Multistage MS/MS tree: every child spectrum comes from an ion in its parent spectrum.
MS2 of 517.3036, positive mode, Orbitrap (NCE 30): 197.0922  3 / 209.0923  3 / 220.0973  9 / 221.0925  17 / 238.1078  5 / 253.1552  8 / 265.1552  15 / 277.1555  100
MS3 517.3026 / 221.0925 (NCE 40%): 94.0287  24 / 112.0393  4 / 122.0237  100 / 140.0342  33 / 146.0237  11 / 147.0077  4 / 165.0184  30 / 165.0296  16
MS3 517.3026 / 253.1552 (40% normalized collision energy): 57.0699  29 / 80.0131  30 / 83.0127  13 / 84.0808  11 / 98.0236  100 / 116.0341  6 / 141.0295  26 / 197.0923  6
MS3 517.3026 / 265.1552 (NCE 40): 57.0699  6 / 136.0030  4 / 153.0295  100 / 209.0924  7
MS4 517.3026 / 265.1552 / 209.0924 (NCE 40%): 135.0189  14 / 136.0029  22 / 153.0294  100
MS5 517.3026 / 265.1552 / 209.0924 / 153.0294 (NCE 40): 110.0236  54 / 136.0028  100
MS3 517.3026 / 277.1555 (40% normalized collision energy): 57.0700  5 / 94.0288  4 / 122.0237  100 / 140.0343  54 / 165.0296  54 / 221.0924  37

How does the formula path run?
C27H41N4O6+, minus C16H28N2O3 gives C11H13N2O3+
C27H41N4O6+, minus C14H20N2O3 gives C13H21N2O3+
C27H41N4O6+, minus C13H20N2O3 gives C14H21N2O3+, minus C4H8 gives C10H13N2O3+, minus C4H8 gives C6H5N2O3+
C27H41N4O6+, minus C12H20N2O3 gives C15H21N2O3+
- Which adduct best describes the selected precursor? [M+H]+
- MolecularFormula: C27H40N4O6
- 2D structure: CCCCN1C(=O)C(=CC=CC2C(=O)N(CCCC)C(=O)N(CCCC)C2=O)C(=O)N(CCCC)C1=O
- Compound: DiBAC4(3)
